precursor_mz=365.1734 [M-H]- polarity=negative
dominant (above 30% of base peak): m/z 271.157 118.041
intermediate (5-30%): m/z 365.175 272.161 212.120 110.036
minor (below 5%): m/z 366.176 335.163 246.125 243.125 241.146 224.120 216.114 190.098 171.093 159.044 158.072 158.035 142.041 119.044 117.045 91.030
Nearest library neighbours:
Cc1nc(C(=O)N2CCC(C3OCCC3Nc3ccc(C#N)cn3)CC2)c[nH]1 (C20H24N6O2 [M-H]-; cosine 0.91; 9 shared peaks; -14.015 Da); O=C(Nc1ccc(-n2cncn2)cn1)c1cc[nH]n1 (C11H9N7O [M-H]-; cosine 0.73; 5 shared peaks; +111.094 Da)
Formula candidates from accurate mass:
C19H22N6O2 (+0.7 ppm), C19H30N2OS2 (+2.0 ppm), C24H27FS (-2.9 ppm), C18H26F4O3 (-3.1 ppm), C16H28F2N2O3S (+4.9 ppm); 62 CHNOPSFCl formulas within 10 ppm
Give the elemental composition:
C19H22N6O2
Which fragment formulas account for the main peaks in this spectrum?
271.157 C15H19N4O-, 241.146 C14H17N4-, 212.120 C13H14N3-, 118.041 C6H4N3-, 110.036 C4H4N3O-
Substructure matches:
amide, nitrile, pyridine, piperidine, pyrazole
Please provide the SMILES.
C1(C2CCN(C(=O)c3cc[nH]n3)CC2)OCCC1Nc1ccc(C#N)cn1
Common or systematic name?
rac-6-{[(2R,3S)-2-[1-(1H-pyrazole-3-carbonyl)piperidin-4-yl]oxolan-3-yl]amino}pyridine-3-carbonitrile
Which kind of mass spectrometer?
Bruker timsTOF Pro 2
CE:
40 eV
CCS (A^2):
188.2
